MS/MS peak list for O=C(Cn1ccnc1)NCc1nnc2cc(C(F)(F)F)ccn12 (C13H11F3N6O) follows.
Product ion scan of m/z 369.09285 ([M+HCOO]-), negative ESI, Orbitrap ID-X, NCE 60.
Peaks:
[186.02760, 100] <C7H3F3N3->
[134.02165, 14]
[159.01685, 14]
[41.99804, 10] <CNO->
[242.04125, 9]
[67.02959, 9] <C3H3N2->
[240.02576, 7]
[241.03339, 6]
[199.03552, 3]
[44.99768, 3]
